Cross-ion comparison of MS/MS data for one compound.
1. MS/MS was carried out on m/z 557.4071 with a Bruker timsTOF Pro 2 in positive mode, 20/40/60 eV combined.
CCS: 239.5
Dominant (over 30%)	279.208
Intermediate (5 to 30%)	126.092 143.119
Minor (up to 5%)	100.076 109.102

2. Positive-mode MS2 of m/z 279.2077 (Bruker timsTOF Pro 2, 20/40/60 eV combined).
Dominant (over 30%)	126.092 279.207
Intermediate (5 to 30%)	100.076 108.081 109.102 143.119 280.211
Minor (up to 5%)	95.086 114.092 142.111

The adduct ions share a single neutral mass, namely 278.1999 from 557.4071 as [2M+H]+, 278.2004 from 279.2077 as [M+H]+.
Formula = C16H26N2O2
Fragments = from the [2M+H]+ precursor, 279.208 C16H27N2O2+; 143.119 C7H15N2O+; 126.092 C7H12NO+
Smiles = C1CN(C2CN(C(=O)CC3CC4CCC3C4)C2)CC1O
